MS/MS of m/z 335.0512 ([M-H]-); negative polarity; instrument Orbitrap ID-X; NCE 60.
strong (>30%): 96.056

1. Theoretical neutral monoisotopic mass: 336.0586
2. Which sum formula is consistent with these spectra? C14H17BrN4O
3. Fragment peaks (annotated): 96.056 C4H6N3-
4. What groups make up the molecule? amide; benzene ring; aryl bromide
5. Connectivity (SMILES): Cc1nc(C)n(CC(C)C(=O)Nc2ccc(Br)cc2)n1
